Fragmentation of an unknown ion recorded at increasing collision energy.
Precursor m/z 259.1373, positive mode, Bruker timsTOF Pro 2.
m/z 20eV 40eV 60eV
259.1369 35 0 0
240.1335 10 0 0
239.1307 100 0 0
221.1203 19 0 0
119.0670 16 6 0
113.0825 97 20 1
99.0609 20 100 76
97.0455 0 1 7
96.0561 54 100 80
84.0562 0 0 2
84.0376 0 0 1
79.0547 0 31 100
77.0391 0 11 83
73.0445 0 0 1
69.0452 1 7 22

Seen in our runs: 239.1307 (C11H16FN4O+) tops the low-energy scan, 79.0547 (C6H7+) tops the high-energy scan.
1. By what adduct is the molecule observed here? [M+H]+
2. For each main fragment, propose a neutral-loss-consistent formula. 239.1307 C11H16FN4O+, 221.1203 C11H14FN4+, 119.0670 C6H9F2+, 113.0825 C4H9N4+, 99.0609 C6H8F+, 96.0561 C4H6N3+, 79.0547 C6H7+, 77.0391 C6H5+
3. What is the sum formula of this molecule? C11H16F2N4O
4. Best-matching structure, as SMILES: C1CC(F)(F)CCC1C(=O)NCc1ncn(C)n1
